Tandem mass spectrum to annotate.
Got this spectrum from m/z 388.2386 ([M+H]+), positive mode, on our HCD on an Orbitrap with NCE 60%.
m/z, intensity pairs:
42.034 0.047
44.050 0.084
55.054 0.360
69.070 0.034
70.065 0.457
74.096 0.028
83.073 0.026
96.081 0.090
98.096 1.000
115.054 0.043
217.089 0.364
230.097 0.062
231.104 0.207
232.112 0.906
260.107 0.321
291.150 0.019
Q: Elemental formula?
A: C25H29N3O
Q: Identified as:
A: N-methyl-2-(2-methyl-4-phenylquinolin-3-yl)-N-(1-methylpiperidin-4-yl)acetamide
Q: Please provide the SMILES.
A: Cc1nc2ccccc2c(-c2ccccc2)c1CC(=O)N(C)C1CCN(C)CC1
